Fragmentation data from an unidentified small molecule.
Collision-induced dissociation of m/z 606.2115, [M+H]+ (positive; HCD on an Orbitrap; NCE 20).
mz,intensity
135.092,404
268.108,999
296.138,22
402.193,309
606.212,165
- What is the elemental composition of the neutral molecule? C32H27F4N5O3
- Which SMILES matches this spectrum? O=C(Cc1ccc(F)c(C(F)(F)F)c1)N(Cc1cccnc1)C(C)c1nc2ncccc2c(=O)n1-c1ccc(OCC)cc1
